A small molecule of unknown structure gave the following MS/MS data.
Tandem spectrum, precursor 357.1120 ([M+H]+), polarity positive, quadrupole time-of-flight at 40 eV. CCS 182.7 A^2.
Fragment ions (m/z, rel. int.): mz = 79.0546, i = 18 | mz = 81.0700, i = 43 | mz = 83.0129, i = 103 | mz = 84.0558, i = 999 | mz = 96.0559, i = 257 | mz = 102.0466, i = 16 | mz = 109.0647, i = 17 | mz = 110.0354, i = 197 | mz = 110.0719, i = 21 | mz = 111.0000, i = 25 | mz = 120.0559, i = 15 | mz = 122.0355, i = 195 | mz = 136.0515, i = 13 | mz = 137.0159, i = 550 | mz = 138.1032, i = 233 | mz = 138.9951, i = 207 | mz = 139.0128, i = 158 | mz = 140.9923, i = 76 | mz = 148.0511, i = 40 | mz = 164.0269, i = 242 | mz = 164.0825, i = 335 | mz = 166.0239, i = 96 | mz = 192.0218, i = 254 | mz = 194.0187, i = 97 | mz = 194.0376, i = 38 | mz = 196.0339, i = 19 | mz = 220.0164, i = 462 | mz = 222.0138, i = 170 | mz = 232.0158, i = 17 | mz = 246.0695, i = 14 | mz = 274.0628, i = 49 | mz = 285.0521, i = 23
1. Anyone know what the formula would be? C18H17ClN4O2
2. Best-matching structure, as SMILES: Clc1ccc(-c2nc(CC(=O)Nc3ccnn3CC3CC3)co2)cc1
